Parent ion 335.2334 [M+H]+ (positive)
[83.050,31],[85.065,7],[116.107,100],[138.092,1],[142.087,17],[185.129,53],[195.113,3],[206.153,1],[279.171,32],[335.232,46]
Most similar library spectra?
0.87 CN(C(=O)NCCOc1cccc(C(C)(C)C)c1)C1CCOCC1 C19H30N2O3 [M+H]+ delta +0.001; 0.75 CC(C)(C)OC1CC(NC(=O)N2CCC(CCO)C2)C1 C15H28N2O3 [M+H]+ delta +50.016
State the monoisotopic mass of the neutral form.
334.2256
Which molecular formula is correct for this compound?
C19H30N2O3
What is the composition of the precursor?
C19H31N2O3+
Main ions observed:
279.171 C15H23N2O3+; 185.129 C9H17N2O2+; 116.107 C6H14NO+
What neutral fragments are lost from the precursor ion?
C4H8 (butene) to 279.171
Q: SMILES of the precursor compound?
CN(C(=O)NCCOc1ccccc1C(C)(C)C)C1CCOCC1
Which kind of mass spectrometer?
Bruker timsTOF Pro 2
Which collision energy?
20 eV
CCS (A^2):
270.6
